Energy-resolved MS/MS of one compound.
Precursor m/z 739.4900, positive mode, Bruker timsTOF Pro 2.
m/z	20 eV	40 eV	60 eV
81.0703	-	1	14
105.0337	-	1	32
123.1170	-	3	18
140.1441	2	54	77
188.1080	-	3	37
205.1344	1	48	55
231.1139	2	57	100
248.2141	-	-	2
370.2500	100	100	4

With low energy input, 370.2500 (C22H32N3O2+) is the prominent product ion; with high energy input, 231.1139 (C13H15N2O2+) is.
adduct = [2M+H]+
formula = C22H31N3O2
name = 1-(1-benzoylpiperidin-4-yl)-3-[(1R,2S)-2-cyclohexylcyclopropyl]urea
smiles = O=C(NC1CCN(C(=O)c2ccccc2)CC1)NC1CC1C1CCCCC1
